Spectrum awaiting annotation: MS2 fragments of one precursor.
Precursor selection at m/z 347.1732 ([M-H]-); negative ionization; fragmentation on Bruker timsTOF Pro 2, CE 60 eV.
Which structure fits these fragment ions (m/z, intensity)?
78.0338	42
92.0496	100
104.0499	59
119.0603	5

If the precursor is [M-H]-, then M = 347.1732 + 1.0073 = 348.1805 Da.
39 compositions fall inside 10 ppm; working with C17H24N4O4 (+2.1 ppm; RDBE 8).
Top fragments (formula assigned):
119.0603 C7H7N2-, loss of C10H16N2O4
104.0499 C7H6N-, loss of C10H17N3O4
92.0496 C6H6N-, loss of C11H17N3O4
78.0338 C5H4N-, loss of C12H19N3O4
The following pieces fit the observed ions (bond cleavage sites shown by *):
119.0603 *NC(*)Cc1ccncc1
104.0499 *C(*)Cc1ccncc1
92.0496 *Cc1ccncc1
78.0338 *c1ccncc1
Answer: C17H24N4O4, CN(C)C(=O)N1CCC(C(=O)NC(Cc2ccncc2)C(=O)O)CC1
